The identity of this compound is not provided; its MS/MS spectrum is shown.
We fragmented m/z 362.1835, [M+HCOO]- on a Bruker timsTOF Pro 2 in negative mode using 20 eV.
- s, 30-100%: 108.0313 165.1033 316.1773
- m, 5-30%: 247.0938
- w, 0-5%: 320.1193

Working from [M+HCOO]-: M = 362.1835 - 44.9982 = 317.1853 Da.
Candidate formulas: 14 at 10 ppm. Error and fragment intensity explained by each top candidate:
C16H23N5O2 +0.4 ppm, 98%
C11H24ClN9 +3.1 ppm, 94%
C13H24FN5O3 -3.2 ppm, 98%
C14H22F3N5 +8.1 ppm, 94%
Coverage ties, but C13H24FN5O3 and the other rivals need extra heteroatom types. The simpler C16H23N5O2 is right (+0.4 ppm; RDBE 8).
Proposed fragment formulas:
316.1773 C16H22N5O2-, loss of formic acid from the adduct (CH2O2)
165.1033 C9H13N2O-, loss of C8H11N3O3
The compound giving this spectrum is 3-[(1,5-dimethyl-1H-pyrazol-4-yl)methyl]-1-[6-(2-methylpropoxy)pyridin-3-yl]urea, C16H23N5O2, SMILES Cc1c(CNC(=O)Nc2ccc(OCC(C)C)nc2)cnn1C.
